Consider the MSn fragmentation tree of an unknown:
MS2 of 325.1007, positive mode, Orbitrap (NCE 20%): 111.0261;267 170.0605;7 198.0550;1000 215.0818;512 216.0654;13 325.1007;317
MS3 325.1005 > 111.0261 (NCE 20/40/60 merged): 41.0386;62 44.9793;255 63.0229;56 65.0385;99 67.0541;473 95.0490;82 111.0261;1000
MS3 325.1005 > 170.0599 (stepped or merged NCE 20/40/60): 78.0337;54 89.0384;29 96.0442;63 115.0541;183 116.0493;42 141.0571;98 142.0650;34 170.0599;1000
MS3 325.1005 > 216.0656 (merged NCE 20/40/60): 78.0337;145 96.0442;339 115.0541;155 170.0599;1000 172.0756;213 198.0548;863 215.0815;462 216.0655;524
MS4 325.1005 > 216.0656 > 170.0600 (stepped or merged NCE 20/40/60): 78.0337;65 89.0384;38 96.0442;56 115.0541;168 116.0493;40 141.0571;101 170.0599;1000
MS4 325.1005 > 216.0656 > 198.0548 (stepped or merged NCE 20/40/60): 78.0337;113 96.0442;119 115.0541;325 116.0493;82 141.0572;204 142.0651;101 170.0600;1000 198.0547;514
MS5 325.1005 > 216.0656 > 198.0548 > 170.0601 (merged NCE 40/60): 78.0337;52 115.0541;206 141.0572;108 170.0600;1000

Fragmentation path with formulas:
C18H17N2O2S+ -(C12H10N2O2)-> C6H7S+
C18H17N2O2S+ -(C7H9NOS)-> C11H8NO+
What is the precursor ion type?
[M+H]+
Give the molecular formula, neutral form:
C18H16N2O2S
Candidate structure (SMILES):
c1(CCNC(=O)c2cccc(Oc3ccccn3)c2)cccs1
